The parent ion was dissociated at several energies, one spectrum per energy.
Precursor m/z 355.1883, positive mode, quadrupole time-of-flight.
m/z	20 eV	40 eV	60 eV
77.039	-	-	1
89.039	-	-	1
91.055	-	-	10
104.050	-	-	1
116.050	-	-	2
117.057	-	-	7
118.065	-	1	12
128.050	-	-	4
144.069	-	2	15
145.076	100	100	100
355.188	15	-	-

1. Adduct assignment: [M+H]+
2. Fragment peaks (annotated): 145.076 C9H9N2+; 144.069 C9H8N2+; 91.055 C7H7+
3. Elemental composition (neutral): C18H22N6O2
4. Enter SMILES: CC(=O)NC1(c2nc(C)no2)CCN(Cc2ccc3c(c2)ncn3C)C1
